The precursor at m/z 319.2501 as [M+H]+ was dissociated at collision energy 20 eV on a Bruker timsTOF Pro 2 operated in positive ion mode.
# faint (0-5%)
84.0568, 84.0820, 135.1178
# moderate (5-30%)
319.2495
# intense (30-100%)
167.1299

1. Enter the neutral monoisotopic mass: 318.2420
2. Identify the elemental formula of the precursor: C18H31N4O+
3. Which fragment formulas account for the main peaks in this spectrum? 167.1299 C8H15N4+, 84.0820 C5H10N+
4. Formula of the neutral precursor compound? C18H30N4O
5. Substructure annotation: amide, piperidine
6. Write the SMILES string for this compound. Cc1nc(C2CCCCN2C(=O)CC(C)C2CCCCC2)n[nH]1
7. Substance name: 3-cyclohexyl-1-[2-(5-methyl-1H-1,2,4-triazol-3-yl)piperidin-1-yl]butan-1-one
